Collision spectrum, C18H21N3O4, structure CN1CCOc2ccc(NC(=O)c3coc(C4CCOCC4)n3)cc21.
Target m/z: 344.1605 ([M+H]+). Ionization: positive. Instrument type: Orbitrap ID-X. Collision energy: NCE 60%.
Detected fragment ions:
Big peaks: 149.071 [C8H9N2O+]; 164.094 [C9H12N2O+]. Mid-size peaks: 94.065 [C6H8N+]; 148.076 [C9H10NO+]; 150.055 [C8H8NO2+]; 152.070 [C8H10NO2+]; 163.087 [C9H11N2O+]; 198.076.
